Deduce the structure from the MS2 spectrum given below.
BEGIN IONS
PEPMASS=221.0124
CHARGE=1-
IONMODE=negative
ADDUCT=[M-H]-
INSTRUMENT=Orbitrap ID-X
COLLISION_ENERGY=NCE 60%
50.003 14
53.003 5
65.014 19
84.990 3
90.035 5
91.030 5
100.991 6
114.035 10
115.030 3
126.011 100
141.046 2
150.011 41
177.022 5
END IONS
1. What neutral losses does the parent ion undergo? CO2 (carbon dioxide) to 177.022
2. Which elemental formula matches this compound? C10H7ClN2O2
3. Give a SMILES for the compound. O=C(O)c1cnn(-c2cccc(Cl)c2)c1
